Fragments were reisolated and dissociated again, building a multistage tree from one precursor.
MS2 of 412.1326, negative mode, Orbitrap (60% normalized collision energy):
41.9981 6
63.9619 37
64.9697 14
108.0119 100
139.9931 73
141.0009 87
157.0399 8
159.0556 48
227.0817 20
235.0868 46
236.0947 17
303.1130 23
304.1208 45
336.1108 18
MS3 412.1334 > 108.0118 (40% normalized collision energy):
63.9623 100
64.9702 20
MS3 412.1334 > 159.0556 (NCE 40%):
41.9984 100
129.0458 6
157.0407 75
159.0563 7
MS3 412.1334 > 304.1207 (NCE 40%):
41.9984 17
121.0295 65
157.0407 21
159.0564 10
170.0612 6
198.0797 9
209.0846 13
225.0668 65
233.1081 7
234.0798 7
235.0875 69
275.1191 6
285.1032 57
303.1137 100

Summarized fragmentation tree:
C21H22N3O4S- -(C19H16N2O2)-> C2H6NO2S-
C21H22N3O4S- -(C12H15NO3S)-> C9H7N2O-
C21H22N3O4S- -(C2H6NO2S)-> C19H16N2O2-
{"adduct": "[M-H]-", "formula": "C21H23N3O4S", "smiles": "c1cc2c(cc1NC(=O)c1ccc(S(=O)(=O)N(C)C)cc1)N(C(=O)C1CC1)CC2"}
